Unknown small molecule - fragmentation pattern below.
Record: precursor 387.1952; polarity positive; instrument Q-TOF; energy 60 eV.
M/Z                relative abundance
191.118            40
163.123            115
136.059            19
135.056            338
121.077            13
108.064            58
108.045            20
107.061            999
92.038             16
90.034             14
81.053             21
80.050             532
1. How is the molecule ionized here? [M+H]+
2. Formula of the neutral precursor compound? C21H27ClN4O
3. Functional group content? amide, aniline nitrogen, benzene ring, pyrrolidine, pyrazole, aryl chloride
4. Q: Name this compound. N-[1-(4-chlorophenyl)pyrrolidin-3-yl]-5-cyclopropyl-1-(2-methylpropyl)-1H-pyrazole-4-carboxamide
5. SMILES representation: N1(c2ccc(Cl)cc2)CCC(NC(=O)c2cnn(CC(C)C)c2C2CC2)C1
